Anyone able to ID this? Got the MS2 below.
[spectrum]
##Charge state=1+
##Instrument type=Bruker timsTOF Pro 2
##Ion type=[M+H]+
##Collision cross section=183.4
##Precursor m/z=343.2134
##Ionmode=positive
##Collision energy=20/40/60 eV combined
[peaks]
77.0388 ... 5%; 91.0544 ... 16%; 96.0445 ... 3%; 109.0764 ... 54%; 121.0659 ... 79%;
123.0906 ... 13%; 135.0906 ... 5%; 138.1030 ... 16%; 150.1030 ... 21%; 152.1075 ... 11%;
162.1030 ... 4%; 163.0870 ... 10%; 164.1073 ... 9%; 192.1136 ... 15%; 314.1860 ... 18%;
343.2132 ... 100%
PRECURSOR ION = C19H27N4O2+
DIAGNOSTIC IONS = 91.0544 = benzyl/tropylium
FORMULA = C19H26N4O2
RDBE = 9
SMILES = COc1cccc(CN(C)C(=O)C2CNCC2c2cnn(C)c2C)c1
